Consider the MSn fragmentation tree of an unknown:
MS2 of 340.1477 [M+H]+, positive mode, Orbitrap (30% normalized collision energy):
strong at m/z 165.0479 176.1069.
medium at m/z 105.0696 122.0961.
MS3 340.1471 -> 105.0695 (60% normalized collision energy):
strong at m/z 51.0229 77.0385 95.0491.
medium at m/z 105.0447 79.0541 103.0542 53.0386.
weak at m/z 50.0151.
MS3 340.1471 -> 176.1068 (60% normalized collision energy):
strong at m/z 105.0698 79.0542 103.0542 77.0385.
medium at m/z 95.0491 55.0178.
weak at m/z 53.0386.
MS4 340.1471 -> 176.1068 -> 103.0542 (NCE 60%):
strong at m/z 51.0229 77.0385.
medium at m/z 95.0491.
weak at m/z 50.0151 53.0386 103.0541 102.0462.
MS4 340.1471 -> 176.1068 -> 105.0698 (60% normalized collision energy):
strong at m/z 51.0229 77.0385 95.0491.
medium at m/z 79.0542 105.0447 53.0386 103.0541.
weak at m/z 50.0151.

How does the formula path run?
C19H22N3OS+ -(C11H13N3OS)-> C8H9+
C19H22N3OS+ -(C8H8N2S)-> C11H14NO+ -(C3H7NO)-> C8H7+
C19H22N3OS+ -(C8H8N2S)-> C11H14NO+ -(C3H5NO)-> C8H9+
Formula: C19H21N3OS
Smiles: Cc1cc(C)c(C#N)c(SCCC(=O)NCCc2ccccc2)n1
